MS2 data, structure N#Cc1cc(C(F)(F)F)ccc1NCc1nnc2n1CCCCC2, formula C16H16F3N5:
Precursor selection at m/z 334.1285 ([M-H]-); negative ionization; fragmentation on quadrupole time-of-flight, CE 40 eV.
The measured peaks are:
170.0220 (100) "C8H3F3N-"
136.0879 (57) "C7H10N3-"
334.1283 (40) "C16H15F3N5-"
314.1225 (28) "C16H14F2N5-"
185.0333 (21) "C8H4F3N2-"
197.0327 (18) "C9H4F3N2-"
294.1160 (10) "C16H13FN5-"
183.0157 (8) "C8H2F3N2-"
177.0255 (6) "C9H3F2N2-"
109.0768 (4)
95.0612 (4)
